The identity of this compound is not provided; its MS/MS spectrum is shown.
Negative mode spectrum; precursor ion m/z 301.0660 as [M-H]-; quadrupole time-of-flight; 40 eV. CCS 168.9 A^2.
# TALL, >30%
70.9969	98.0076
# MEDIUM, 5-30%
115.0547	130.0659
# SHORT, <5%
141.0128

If [M-H]- is correct, the neutral compound is 301.0660 + 1.0073 = 302.0733 Da.
59 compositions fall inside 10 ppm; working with C15H14N2O3S (+2.5 ppm; RDBE 10).
Assign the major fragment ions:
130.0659 C9H8N-, loss of C6H5NO3S
115.0547 C9H7-, loss of C6H6N2O3S
98.0076 C4H4NS-, loss of C11H9NO3
Candidate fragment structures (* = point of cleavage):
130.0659 *NC1CC(*)c2ccccc21
115.0547 *C1CC(*)c2ccccc21
98.0076 *c1scnc1C
What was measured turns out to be Cc1ncsc1C(=O)NC1CC(C(=O)O)c2ccccc21, i.e. C15H14N2O3S.
